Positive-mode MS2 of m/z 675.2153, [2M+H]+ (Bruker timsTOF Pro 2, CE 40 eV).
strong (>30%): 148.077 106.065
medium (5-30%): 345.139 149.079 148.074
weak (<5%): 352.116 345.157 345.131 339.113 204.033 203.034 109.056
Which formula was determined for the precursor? C32H29F6N6O4+. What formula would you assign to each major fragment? 148.074 C9H10NO+, 106.065 C7H8N+. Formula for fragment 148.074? C9H10NO+. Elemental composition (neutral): C16H14F3N3O2. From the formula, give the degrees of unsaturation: 10. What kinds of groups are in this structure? amide, benzene ring, pyridine, trifluoromethyl. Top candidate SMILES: CC(=O)Nc1ccc(CNC(=O)c2ccc(C(F)(F)F)cn2)cc1. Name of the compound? N-[(4-acetamidophenyl)methyl]-5-(trifluoromethyl)pyridine-2-carboxamide.
